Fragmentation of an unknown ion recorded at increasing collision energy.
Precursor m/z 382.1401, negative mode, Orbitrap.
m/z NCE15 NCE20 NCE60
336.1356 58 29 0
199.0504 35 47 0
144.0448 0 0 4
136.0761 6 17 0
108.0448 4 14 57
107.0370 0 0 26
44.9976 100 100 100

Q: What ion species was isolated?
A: [M+HCOO]-
Q: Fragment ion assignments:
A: 336.1356 C19H18N3O3-; 199.0504 C11H7N2O2-; 136.0761 C8H10NO-; 108.0448 C6H6NO-; 107.0370 C6H5NO-
Q: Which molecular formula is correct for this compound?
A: C19H19N3O3
Q: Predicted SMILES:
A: CCOc1ccccc1NC(=O)NCc1ccc(-c2ccco2)nc1
